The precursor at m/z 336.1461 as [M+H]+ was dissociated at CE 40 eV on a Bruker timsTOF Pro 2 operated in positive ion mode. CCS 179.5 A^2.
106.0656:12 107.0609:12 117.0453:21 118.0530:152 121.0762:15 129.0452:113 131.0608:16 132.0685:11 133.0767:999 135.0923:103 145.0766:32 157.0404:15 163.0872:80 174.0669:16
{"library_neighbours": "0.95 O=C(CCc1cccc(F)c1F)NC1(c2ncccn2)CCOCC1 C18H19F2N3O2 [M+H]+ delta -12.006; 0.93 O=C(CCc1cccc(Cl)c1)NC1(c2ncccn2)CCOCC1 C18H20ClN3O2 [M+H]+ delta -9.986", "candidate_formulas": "C10H19ClFN9O (+0.9 ppm), C18H17N5O2 (+1.8 ppm), C10H21F4N5OS (-4.4 ppm), C11H22FN7S2 (+7.8 ppm); 50 CHNOPSFCl formulas within 10 ppm", "formula": "C18H17N5O2", "smiles": "O=C(NC1(c2ncccn2)CCOCC1)c1cnc2ccccc2n1"}
